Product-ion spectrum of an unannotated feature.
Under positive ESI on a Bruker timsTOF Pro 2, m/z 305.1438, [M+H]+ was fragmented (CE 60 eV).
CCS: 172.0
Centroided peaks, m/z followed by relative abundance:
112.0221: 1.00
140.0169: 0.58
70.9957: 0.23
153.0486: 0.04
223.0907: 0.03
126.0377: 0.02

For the [M+H]+ case the neutral comes to 305.1438 - 1.0073 = 304.1365 Da.
Mass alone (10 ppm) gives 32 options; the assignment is C15H20N4OS, error +2.4 ppm, RDBE 8.
Subformula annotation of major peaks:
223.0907 C11H15N2OS+, loss of C4H6N2
153.0486 C7H9N2S+, loss of C8H12N2O
140.0169 C6H6NOS+, loss of C9H15N3
112.0221 C5H6NS+, loss of C10H15N3O
Bond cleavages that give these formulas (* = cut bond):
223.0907 *CC1CCCN1C(=O)c1sc(C)nc1C
140.0169 *C(=O)c1sc(C)nc1C
112.0221 *c1sc(C)nc1C
Matched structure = 2,4-dimethyl-5-{2-[(4-methyl-1H-pyrazol-1-yl)methyl]pyrrolidine-1-carbonyl}-1,3-thiazole, C15H20N4OS, Cc1cnn(CC2CCCN2C(=O)c2sc(C)nc2C)c1
